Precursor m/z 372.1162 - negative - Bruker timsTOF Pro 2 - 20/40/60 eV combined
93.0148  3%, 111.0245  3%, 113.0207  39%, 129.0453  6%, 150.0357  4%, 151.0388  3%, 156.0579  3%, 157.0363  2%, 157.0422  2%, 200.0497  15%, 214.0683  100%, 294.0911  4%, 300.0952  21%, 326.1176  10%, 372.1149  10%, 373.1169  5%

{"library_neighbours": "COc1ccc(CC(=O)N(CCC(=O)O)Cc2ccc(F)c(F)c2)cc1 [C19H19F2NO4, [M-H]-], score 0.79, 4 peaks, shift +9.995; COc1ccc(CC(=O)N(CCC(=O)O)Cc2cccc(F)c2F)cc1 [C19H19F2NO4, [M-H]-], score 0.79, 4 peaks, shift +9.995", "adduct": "[M-H]-", "neutral_mass": "373.1238", "candidate_formulas": "C19H17F2N3O3 (-0.9 ppm), C15H29Cl2NO3S (-2.8 ppm), C17H22F2NO4P (-5.3 ppm), C17H16F5N3O (+5.7 ppm), C13H19F4N3O5 (-7.0 ppm); 105 CHNOPSFCl formulas within 10 ppm", "formula": "C19H17F2N3O3", "fragments": "300.0952 C16H12F2N3O-, 214.0683 C10H10F2NO2-, 150.0357 C8H5FNO-, 129.0453 C8H5N2-, 113.0207 C6H3F2-", "smiles": "O=C(O)CCN(Cc1cccc(F)c1F)C(=O)Cc1c[nH]c2ncccc12", "name": "3-{N-[(2,3-difluorophenyl)methyl]-2-{1H-pyrrolo[2,3-b]pyridin-3-yl}acetamido}propanoic acid"}
